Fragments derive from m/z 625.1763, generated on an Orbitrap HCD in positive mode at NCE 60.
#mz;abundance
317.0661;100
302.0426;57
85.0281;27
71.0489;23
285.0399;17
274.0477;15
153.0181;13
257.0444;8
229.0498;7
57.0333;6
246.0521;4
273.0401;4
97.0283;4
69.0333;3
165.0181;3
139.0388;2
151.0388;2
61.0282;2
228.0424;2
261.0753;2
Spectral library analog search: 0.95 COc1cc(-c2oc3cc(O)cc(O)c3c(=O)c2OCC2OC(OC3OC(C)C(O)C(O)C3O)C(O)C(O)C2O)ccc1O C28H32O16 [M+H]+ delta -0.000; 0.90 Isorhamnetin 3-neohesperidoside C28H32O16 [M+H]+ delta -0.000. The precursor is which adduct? [M+H]+. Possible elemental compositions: C28H32O16 (0.0 ppm), C18H29F5N10O5S2 (+1.0 ppm), C32H39Cl2FO3S2 (-1.8 ppm), C30H26ClN10O2P (+3.8 ppm), C27H31Cl2FN6O6 (+3.9 ppm); 521 CHNOPSFCl formulas within 5 ppm. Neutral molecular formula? C28H32O16. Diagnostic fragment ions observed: 153.0181 = flavonoid A-ring RDA ion (1,3A+). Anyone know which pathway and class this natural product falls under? Shikimates and Phenylpropanoids > Flavonoids. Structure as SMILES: COc1cc(-c2oc3cc(O)cc(O)c3c(=O)c2OC2OC(COC3OC(C)C(O)C(O)C3O)C(O)C(O)C2O)ccc1O. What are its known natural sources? Calendula officinalis, Ginkgo biloba, Artemisia capillaris, Nitraria retusa and others.
